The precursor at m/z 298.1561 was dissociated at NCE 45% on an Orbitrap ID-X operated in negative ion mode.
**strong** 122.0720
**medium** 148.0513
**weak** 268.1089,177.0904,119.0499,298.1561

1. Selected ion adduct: [M-H]-
2. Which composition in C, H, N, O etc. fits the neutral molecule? C17H21N3O2
3. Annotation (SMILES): COc1ccc(CC(C)C(=O)Nc2cc(C3CC3)[nH]n2)cc1
